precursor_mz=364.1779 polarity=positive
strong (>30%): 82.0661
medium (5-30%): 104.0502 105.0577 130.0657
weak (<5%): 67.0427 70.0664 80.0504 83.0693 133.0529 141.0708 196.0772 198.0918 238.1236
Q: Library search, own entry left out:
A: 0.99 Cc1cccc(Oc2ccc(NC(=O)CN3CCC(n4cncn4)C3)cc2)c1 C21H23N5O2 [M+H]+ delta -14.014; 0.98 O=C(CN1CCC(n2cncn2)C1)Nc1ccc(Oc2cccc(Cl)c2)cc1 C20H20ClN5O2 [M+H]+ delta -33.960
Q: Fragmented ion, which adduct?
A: [M+H]+
Q: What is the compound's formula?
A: C20H21N5O2
Q: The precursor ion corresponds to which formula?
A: C20H22N5O2+
Q: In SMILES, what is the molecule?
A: O=C(CN1CCC(n2cncn2)C1)Nc1ccc(Oc2ccccc2)cc1
Q: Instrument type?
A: Bruker timsTOF Pro 2
Q: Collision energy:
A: 60 eV
Q: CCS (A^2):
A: 199.3
